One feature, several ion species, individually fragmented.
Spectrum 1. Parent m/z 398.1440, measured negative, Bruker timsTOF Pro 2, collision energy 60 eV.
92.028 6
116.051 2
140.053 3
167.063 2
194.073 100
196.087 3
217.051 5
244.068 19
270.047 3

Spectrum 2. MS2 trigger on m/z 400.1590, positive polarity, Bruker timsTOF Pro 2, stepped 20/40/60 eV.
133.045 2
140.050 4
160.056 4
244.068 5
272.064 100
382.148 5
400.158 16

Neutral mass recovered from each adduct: 399.1513 from 398.1440 as [M-H]-, 399.1517 from 400.1590 as [M+H]+.
Question: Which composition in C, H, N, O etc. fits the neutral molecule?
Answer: C20H19F2N5O2
Question: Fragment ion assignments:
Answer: from the [M+H]+ precursor, 382.148 C20H18F2N5O+, 272.064 C14H8F2N3O+, 244.068 C13H8F2N3+
Question: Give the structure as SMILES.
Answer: O=C1CC(CNC(=O)c2cnn3c(C(F)F)cc(-c4ccccc4)nc23)CCN1
